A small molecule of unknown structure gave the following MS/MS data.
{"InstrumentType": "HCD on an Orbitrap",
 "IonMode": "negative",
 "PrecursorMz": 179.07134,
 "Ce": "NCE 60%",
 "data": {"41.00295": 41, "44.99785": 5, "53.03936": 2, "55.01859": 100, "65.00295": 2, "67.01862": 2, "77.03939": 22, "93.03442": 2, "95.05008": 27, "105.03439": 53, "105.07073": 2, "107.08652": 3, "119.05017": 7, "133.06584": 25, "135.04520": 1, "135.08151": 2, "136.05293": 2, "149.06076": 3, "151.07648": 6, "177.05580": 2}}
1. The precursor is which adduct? [M-H]-
2. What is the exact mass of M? 180.0786
3. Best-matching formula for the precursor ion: C10H11O3-
4. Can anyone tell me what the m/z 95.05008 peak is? C6H7O-
5. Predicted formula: C10H12O3
6. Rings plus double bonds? 5
7. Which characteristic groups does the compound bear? aldehyde; phenol; benzene ring
8. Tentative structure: Cc1c(O)cc(CC)c(C=O)c1O
9. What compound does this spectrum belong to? 6-ethyl-2,4-dihydroxy-3-methylbenzaldehyde
